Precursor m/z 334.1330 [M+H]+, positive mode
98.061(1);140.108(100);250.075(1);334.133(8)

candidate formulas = C13H13F2N9 (-1.4 ppm), C17H20ClN3O2 (+4.0 ppm), C9H24ClN5O4S (+5.9 ppm), C11H20F4N3O2P (+8.4 ppm); 56 CHNOPSFCl formulas within 10 ppm
formula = C17H20ClN3O2
precursor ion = C17H21ClN3O2+
groups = tertiary amine; benzene ring; morpholine; aryl chloride
smiles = Clc1cccc(-c2noc(CCN3CCOCC3C3CC3)n2)c1
instrument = Bruker timsTOF Pro 2
collision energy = 20 eV
ccs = 178.9
